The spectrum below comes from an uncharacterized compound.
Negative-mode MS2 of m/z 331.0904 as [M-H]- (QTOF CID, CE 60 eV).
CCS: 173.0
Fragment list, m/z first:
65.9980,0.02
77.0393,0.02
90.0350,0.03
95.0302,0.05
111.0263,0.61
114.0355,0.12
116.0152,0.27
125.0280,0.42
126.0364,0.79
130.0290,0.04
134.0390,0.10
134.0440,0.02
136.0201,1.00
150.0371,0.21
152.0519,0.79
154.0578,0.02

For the [M-H]- case the neutral comes to 331.0904 + 1.0073 = 332.0977 Da.
Of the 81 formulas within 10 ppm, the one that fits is C17H14F2N2O3 (+1.3 ppm, RDBE 11).
Going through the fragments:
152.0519 C8H7FNO-, loss of C9H6FNO2
136.0201 C7H3FNO-, loss of C10H10FNO2
130.0290 C8H4NO-, loss of C9H9F2NO2
126.0364 C6H5FNO-, loss of C11H8FNO2
125.0280 C6H4FNO-, loss of C11H9FNO2
95.0302 C6H4F-, loss of C11H9FN2O3
So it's O=C(NCC(=O)N1CCOc2cc(F)ccc21)c1cccc(F)c1, which fits C17H14F2N2O3.
